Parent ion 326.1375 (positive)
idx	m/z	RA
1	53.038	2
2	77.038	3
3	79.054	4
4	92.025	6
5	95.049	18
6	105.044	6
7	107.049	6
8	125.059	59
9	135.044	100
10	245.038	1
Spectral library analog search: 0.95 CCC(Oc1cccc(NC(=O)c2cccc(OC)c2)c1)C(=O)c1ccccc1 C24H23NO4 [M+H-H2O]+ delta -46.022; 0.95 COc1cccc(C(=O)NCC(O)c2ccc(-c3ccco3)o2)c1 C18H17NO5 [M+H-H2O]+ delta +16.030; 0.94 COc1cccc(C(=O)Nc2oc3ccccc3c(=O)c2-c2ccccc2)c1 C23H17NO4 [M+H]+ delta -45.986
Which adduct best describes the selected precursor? [M+H]+
Monoisotopic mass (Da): 325.1314
Formulas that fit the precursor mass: C13H28NO2PS2 (+1.0 ppm), C9H20ClF4N5O (+3.0 ppm), C19H19NO4 (-3.6 ppm); 25 CHNOPSFCl formulas within 5 ppm
Elemental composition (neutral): C19H19NO4
What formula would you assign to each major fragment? 135.044 C8H7O2+, 107.049 C7H7O+, 95.049 C6H7O+, 92.025 C6H4O+, 79.054 C6H7+
Record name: N-[2-(1-benzofuran-2-yl)-2-methoxyethyl]-3-methoxybenzamide
Top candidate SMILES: c1(OC)cccc(C(=O)NCC(OC)c2cc3ccccc3o2)c1
Which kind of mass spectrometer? Orbitrap ID-X
CE: NCE 60
